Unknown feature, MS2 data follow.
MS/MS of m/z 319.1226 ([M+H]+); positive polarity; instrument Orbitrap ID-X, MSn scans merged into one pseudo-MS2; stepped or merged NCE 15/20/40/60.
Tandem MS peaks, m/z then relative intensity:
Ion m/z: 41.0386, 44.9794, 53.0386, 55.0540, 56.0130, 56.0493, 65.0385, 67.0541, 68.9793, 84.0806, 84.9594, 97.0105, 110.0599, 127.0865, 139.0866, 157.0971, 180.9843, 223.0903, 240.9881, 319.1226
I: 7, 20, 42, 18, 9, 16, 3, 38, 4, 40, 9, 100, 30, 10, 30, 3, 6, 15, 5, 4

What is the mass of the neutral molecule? 318.1150. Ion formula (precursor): C15H19N4O2S+. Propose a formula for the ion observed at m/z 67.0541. C5H7+. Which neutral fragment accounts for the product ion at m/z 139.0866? C8H8N2OS. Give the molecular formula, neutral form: C15H18N4O2S. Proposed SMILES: O=C(NCc1cccs1)N1CCC(Oc2cnccn2)CC1.
